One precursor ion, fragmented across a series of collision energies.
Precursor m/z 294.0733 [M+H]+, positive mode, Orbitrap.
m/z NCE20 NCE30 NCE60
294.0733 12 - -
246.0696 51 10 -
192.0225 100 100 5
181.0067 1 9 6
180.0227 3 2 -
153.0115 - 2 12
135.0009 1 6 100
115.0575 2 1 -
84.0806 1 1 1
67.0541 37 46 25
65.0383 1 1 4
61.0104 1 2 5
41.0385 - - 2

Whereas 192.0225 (C8H6N3OS+) is the most intense fragment under gentle conditions, 135.0009 (C6H3N2S+) prevails under harsh ones.
Question: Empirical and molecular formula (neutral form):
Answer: C13H15N3OS2
Question: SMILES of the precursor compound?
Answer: CSCC1CCCN1C(=O)c1ncnc2sccc12
